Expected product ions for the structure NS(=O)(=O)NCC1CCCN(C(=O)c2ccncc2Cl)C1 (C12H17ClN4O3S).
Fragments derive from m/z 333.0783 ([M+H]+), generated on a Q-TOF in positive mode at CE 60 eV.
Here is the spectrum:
111.996,100
139.991,90
114.011,63
84.985,30
78.035,7
76.019,5
84.081,5
127.020,3
82.065,3
140.027,2
79.042,2
CCS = 169.0
